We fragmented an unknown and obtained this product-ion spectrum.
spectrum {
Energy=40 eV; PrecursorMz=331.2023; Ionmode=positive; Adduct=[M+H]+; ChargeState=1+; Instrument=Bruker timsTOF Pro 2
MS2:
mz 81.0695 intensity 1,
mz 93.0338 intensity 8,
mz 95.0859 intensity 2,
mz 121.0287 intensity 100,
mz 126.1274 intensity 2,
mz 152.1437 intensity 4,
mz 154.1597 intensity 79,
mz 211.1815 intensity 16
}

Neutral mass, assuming [M+H]+: 331.2023 - 1.0073 = 330.1950 Da.
For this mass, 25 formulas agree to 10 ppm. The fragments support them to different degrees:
C12H26N8OS 0.0 ppm, 100%
C19H26N2O3 +2.1 ppm, 100%
C14H27ClN6O +4.7 ppm, 100%
C13H27N6O2P +5.2 ppm, 100%
C12H23FN8O2 +6.7 ppm, 100%
Parsimony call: C19H26N2O3 (+2.1 ppm, RDBE 8) beats C12H26N8OS, which covers the fragments equally but needs more heteroatom kinds.
Proposed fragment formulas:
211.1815 C12H23N2O+, loss of C7H4O2
154.1597 C10H20N+, loss of C9H7NO3
152.1437 C10H18N+, loss of C9H9NO3
121.0287 C7H5O2+, loss of C12H22N2O
93.0338 C6H5O+, loss of C13H22N2O2
Which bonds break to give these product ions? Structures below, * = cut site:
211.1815 *NCC(=O)N1CCCC(C2CCC2)CC1
154.1597 *N1CCCC(C2CCC2)CC1
152.1437 *N1CCCC(C2CCC2)CC1
121.0287 *C(=O)c1ccc(O)cc1
Pretty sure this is O=C(NCC(=O)N1CCCC(C2CCC2)CC1)c1ccc(O)cc1 - formula checks out as C19H26N2O3.
